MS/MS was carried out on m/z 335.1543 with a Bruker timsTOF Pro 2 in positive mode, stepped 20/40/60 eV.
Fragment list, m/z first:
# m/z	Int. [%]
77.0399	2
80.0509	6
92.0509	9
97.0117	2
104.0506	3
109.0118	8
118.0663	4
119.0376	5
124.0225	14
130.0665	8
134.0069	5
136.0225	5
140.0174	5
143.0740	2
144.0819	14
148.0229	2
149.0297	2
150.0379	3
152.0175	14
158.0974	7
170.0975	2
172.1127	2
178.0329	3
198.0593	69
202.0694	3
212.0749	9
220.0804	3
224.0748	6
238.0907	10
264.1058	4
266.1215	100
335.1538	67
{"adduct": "[M+H]+", "neutral_mass": "334.1463", "formula": "C16H22N4O2S", "name": "1-[2-(ethanesulfonyl)phenyl]-4-[(1H-1,2,3-triazol-1-yl)methyl]piperidine", "smiles": "CCS(=O)(=O)c1ccccc1N1CCC(Cn2ccnn2)CC1"}
